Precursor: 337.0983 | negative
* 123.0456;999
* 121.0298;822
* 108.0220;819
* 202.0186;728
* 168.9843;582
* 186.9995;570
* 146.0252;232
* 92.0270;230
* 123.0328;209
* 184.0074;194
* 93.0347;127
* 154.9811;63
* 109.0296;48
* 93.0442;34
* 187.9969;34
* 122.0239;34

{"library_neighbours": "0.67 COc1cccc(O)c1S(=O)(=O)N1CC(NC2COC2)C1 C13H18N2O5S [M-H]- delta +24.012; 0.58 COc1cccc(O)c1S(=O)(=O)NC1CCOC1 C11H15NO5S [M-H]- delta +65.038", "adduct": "[M-H]-", "candidate_formulas": "C10H21ClF2N2O6 (-0.1 ppm), C14H24ClFN2S2 (+0.7 ppm), C14H18N4O4S (+2.1 ppm), C17H20FO4P (-8.1 ppm); 82 CHNOPSFCl formulas within 10 ppm", "formula": "C14H18N4O4S", "fragments": "202.0186 C7H8NO4S-, 184.0074 C7H6NO3S-, 154.9811 C6H3O3S-, 123.0456 C7H7O2-, 121.0298 C7H5O2-, 109.0296 C6H5O2-, 93.0347 C6H5O-, 92.0270 C4H2N3-", "rdbe": "8", "smiles": "COc1cccc(O)c1S(=O)(=O)NCc1cn(C2CCC2)nn1", "instrument": "Bruker timsTOF Pro 2", "collision_energy": "40 eV", "ccs": "174.7"}
